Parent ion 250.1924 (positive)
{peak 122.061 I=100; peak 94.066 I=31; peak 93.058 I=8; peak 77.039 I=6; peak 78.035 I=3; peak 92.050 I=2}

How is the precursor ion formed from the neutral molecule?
[M+H]+
Elemental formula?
C14H23N3O
Fragment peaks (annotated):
122.061 C7H8NO+, 94.066 C6H8N+, 93.058 C6H7N+, 77.039 C6H5+
Anyone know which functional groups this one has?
amide, primary amine, piperidine
Putative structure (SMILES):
C1(CN)C(C)CCCN1C(=O)c1ccc(C)n1C
Which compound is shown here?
1-[1-(1,5-dimethyl-1H-pyrrole-2-carbonyl)-3-methylpiperidin-2-yl]methanamine
Which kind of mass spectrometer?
Bruker timsTOF Pro 2
Energy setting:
60 eV
